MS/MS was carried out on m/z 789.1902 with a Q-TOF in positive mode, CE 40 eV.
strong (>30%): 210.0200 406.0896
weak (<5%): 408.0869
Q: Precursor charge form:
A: [2M+Na]+
Q: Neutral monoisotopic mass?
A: 383.1003
Q: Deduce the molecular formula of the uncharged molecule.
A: C18H19F2NO4S
Q: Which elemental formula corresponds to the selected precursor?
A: C36H38F4N2NaO8S2+
Q: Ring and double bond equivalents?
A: 9
Q: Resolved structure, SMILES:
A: COc1ccccc1S(=O)(=O)NC1(c2ccc(F)cc2F)CCOCC1
